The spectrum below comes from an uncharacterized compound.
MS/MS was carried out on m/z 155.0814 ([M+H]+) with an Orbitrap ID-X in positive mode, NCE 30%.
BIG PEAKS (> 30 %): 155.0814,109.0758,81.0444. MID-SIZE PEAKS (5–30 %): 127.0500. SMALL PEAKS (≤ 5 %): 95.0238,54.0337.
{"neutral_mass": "154.0742", "precursor_ion": "C7H11N2O2+", "fragments": "127.0500 C5H7N2O2+; 109.0758 C6H9N2+; 81.0444 C4H5N2+", "neutral_losses": "C2H4 (ethylene) to 127.0500; CH2O2 (formic acid (or H2O + CO)) to 109.0758", "formula": "C7H10N2O2", "rdbe": "4", "groups": "carboxylic acid; pyrazole", "smiles": "CCn1cc(CC(=O)O)cn1"}
